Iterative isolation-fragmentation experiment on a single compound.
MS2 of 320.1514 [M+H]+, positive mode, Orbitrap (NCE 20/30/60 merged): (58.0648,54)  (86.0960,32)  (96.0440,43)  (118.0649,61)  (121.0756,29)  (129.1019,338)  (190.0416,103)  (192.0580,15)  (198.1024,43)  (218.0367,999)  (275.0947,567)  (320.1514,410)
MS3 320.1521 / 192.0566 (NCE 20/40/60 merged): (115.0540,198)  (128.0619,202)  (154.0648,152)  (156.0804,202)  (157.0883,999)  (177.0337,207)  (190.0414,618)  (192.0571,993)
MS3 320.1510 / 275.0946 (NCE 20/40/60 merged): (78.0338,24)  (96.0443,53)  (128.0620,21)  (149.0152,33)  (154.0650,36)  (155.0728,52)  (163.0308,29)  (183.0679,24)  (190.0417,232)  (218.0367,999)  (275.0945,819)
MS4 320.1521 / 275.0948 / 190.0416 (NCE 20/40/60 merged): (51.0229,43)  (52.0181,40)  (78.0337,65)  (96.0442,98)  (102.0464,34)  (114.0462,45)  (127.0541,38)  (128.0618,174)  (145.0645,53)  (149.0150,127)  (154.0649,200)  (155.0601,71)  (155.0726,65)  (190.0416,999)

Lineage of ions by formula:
C17H23ClN3O+, minus C6H12N2O gives C11H11ClN+
C17H23ClN3O+, minus C2H7N gives C15H16ClN2O+, minus C4H7NO gives C11H9ClN+
{"formula": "C17H22ClN3O", "name": "4-(4-chlorophenyl)-N-[3-(dimethylamino)propyl]-1-methyl-1H-pyrrole-2-carboxamide", "smiles": "c1cc(Cl)ccc1-c1cc(C(=O)NCCCN(C)C)n(C)c1"}
